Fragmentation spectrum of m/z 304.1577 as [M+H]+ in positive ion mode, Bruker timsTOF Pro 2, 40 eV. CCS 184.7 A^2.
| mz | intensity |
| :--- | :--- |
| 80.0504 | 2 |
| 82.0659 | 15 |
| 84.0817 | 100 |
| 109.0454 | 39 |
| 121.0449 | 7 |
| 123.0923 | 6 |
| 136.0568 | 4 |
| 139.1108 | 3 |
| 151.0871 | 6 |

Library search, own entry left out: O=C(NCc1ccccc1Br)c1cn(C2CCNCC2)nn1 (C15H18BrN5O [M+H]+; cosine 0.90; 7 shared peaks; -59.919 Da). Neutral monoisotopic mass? 303.1495. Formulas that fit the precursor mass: C7H20ClF2N9 (+2.0 ppm), C15H18FN5O (+2.9 ppm), C14H23ClFN3O (-3.1 ppm), C15H26FNS2 (+4.5 ppm); 20 CHNOPSFCl formulas within 10 ppm. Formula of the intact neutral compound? C15H18FN5O. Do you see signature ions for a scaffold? 109.0454 = fluorobenzyl; 84.0817 = tetrahydropyridinium (piperidine type). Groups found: amide, secondary amine, benzene ring, piperidine, aryl fluoride. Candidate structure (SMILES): O=C(NCc1ccccc1F)c1cn(C2CCNCC2)nn1. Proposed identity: N-[(2-fluorophenyl)methyl]-1-(piperidin-4-yl)-1H-1,2,3-triazole-4-carboxamide.
